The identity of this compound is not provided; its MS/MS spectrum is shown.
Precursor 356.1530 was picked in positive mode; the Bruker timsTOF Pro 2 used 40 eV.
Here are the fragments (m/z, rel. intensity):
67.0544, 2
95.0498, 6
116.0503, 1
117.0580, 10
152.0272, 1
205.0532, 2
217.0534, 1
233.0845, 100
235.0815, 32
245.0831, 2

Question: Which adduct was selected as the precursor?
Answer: [M+H]+
Question: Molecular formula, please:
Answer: C20H22ClN3O
Question: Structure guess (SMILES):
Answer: CC(C)C#CC(=O)N1CC(C)(C)C1c1nccn1-c1cccc(Cl)c1
